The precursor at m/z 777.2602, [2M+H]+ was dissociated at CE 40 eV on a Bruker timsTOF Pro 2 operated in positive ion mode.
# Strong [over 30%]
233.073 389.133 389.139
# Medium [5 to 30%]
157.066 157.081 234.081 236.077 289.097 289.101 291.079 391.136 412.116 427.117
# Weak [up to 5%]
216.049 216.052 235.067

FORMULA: C20H24N2O2S2
SMILES: Cc1ccc(Cc2nc(C(=O)NC3CCOC4(CCSC4)C3)cs2)cc1
